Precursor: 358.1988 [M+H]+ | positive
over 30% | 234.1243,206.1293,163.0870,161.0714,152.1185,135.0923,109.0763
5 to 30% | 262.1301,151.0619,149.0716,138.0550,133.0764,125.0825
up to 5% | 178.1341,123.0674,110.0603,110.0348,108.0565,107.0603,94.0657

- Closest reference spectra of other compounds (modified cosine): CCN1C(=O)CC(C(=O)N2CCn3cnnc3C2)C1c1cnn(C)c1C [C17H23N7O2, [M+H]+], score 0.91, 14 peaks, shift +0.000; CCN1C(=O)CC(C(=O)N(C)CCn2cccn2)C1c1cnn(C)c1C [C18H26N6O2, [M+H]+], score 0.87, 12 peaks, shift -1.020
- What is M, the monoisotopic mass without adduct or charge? 357.1913
- Candidate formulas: C17H23N7O2 (+0.6 ppm), C12H23F4N7O (+4.2 ppm), C16H28ClN5O2 (-4.6 ppm); 42 CHNOPSFCl formulas within 10 ppm
- Identify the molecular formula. C17H23N7O2
- Fragment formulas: 234.1243 C12H16N3O2+, 206.1293 C11H16N3O+, 163.0870 C9H11N2O+, 161.0714 C9H9N2O+, 152.1185 C8H14N3+, 135.0923 C8H11N2+, 133.0764 C8H9N2+, 109.0763 C6H9N2+
- Count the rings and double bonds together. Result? 10
- Resolved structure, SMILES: CCN1C(=O)CC(C(=O)N2CCn3ncnc3C2)C1c1cnn(C)c1C
- MS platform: Bruker timsTOF Pro 2
- Which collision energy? 40 eV
- Collision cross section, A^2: 181.6
